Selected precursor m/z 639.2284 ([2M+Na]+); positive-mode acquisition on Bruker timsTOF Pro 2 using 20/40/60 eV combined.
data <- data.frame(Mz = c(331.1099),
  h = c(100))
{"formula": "C15H20N2O3S", "precursor_ion": "C30H40N4NaO6S2+"}
